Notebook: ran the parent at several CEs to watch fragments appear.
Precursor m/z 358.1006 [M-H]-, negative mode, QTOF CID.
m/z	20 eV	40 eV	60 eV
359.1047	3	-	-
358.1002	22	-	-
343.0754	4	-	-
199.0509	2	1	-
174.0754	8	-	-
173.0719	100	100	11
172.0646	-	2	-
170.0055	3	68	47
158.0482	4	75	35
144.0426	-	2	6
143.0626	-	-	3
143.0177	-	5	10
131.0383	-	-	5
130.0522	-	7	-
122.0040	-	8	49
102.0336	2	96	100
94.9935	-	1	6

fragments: 173.0719 C10H9N2O-; 170.0055 C7H2F2NO2-; 158.0482 C9H6N2O-; 122.0040 C6HFNO-
formula: C18H15F2N3O3
smiles: N(C(=O)Cc1nn(C)c(=O)c2ccccc12)c1cc(F)c(OC)c(F)c1
